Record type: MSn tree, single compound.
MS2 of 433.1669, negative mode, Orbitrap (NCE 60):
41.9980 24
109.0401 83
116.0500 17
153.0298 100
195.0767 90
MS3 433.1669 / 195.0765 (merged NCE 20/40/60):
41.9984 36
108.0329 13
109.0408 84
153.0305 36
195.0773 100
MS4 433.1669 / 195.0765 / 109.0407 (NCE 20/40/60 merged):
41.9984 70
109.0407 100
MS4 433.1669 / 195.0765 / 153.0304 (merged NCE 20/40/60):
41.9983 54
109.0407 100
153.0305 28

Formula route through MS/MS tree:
C24H22FN4O3-, minus C15H11FN2 gives C9H11N2O3-, minus C4H6O2 gives C5H5N2O-
C24H22FN4O3-, minus C15H11FN2 gives C9H11N2O3-, minus C3H6 gives C6H5N2O3-
Q: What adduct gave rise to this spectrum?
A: [M-H]-
Q: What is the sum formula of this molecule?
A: C24H23FN4O3
Q: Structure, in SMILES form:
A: CC1=C(C(=O)OC(C)C)C(c2cn(-c3ccccc3)nc2-c2ccc(F)cc2)NC(=O)N1
